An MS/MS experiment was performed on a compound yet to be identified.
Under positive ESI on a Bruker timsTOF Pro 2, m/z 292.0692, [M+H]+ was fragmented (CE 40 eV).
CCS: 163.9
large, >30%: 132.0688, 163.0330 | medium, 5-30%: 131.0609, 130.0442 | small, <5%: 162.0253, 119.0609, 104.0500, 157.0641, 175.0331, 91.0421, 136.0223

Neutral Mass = 291.0612
Formula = C12H13N5S2
Rdbe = 9
Groups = thioether; pyridine; imidazole
Smiles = CN(C)c1nnc(SCc2cccc3nccn23)s1
